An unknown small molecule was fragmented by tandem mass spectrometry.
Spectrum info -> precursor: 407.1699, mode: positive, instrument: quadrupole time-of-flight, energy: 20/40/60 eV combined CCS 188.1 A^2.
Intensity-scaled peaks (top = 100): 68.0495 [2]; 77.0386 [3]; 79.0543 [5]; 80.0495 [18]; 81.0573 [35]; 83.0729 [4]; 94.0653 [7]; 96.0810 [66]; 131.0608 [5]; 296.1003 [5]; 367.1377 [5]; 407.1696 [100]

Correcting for [M+H]+, the parent compound comes out at 407.1699 - 1.0073 = 406.1626 Da.
10 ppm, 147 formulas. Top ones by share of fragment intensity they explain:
C23H23FN4S -0.3 ppm, 100%
C13H21F3N10S +0.7 ppm, 100%
C16H23N8O3P -1.1 ppm, 100%
C17H23ClN8O2 -1.5 ppm, 100%
C20H21F3N4O2 +2.4 ppm, 100%
Equally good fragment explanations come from C20H21F3N4O2 and C23H23FN4S. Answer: C20H21F3N4O2, with +2.4 ppm error and RDBE 11.
Assigned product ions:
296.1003 C14H13F3N3O+, loss of C6H9NO
131.0608 C8H7N2+, loss of C12H15F3N2O2
96.0810 C6H10N+, loss of C14H12F3N3O2
94.0653 C6H8N+, loss of C14H14F3N3O2
80.0495 C5H6N+, loss of C15H16F3N3O2
Fragment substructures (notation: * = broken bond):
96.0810 *CN(C)CCC#C
94.0653 *CN(C)CCC#C
80.0495 *N(C)CCC#C
With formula C20H21F3N4O2, the structure that explains the spectrum is C#CCCN(C)CC(=O)N1CCC(c2nc(-c3ccccc3)no2)(C(F)(F)F)C1.
